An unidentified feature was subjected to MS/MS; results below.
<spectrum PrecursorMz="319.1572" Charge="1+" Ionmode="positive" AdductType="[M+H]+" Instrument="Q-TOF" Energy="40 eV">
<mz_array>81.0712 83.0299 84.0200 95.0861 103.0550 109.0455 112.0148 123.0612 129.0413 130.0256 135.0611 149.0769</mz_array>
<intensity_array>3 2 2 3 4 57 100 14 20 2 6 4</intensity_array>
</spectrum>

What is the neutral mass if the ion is [M+H]+? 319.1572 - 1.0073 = 318.1499 Da.
Elemental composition C16H19FN4O2 (+2.3 ppm, RDBE 9), picked from 38 formulas within 10 ppm.
Fragment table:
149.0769 C10H10F+, loss of C6H10N4O2
135.0611 C9H8F+, loss of C7H12N4O2
129.0413 C3H5N4O2+, loss of C13H15F
123.0612 C8H8F+, loss of C8H12N4O2
112.0148 C3H2N3O2+, loss of C13H18FN
109.0455 C7H6F+, loss of C9H14N4O2; fluorobenzyl
The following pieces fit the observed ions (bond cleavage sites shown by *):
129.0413 *NC(=O)c1nc(=O)[nH][nH]1
112.0148 *C(=O)c1nc(=O)[nH][nH]1
All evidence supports C16H19FN4O2 with the connectivity O=C(NCC1(c2cccc(F)c2)CCCCC1)c1nc(=O)[nH][nH]1.
